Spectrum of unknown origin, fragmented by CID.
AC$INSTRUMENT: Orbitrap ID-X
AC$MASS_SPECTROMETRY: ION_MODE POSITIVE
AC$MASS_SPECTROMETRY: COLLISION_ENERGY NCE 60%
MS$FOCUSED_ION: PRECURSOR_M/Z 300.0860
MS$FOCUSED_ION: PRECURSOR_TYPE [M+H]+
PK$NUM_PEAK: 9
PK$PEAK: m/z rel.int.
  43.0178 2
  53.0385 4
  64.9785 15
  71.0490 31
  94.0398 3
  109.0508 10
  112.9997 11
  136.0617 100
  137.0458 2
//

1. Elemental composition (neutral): C10H14N5O4P
2. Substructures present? aniline nitrogen; imidazole; pyrimidine
3. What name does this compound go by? Besifovir
4. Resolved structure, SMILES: Nc1ncc2ncn(CC3(OCP(=O)(O)O)CC3)c2n1
